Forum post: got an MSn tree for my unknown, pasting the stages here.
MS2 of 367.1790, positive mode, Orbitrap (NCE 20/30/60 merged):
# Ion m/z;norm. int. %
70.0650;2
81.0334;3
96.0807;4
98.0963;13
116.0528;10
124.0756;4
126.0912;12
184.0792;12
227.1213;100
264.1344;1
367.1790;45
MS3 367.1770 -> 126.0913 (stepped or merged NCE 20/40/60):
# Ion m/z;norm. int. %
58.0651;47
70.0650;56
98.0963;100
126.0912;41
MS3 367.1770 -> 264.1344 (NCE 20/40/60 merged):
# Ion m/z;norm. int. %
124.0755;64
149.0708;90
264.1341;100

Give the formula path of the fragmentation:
C17H27N4O3S+ -(C10H15N3O2S)-> C7H12NO+
C17H27N4O3S+ -(C4H9NS)-> C13H18N3O3+
ADDUCT	[M+H]+
FORMULA	C17H26N4O3S
SMILES	O=C(C1CCCN(Cc2nnc(C3CCOC3)o2)C1)N1CCSCC1
